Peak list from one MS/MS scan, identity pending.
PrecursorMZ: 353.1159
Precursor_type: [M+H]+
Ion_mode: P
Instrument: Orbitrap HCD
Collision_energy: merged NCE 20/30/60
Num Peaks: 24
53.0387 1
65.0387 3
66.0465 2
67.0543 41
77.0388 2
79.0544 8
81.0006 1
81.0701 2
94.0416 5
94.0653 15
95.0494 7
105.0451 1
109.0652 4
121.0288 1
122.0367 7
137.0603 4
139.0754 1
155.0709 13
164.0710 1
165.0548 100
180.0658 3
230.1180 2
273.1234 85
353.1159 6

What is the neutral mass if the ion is [M+H]+? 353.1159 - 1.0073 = 352.1086 Da.
51 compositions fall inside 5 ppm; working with C16H20N2O5S (-1.9 ppm; RDBE 8).
Fragment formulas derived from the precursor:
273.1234 C15H17N2O3+, loss of CH4O2S
122.0367 C7H6O2+, loss of C9H15N2O3S
95.0494 C6H7O+, loss of C10H14N2O4S
79.0544 C6H7+, loss of C10H14N2O5S
67.0543 C5H7+, loss of C11H14N2O5S
Which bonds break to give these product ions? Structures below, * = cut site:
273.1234 *C1(c2noc(-c3ccc(OC)c(OC)c3)n2)CCCC1
67.0543 *C1(*)CCCC1
Final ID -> n1oc(-c2ccc(OC)c(OC)c2)nc1C1(S(C)(=O)=O)CCCC1 | C16H20N2O5S
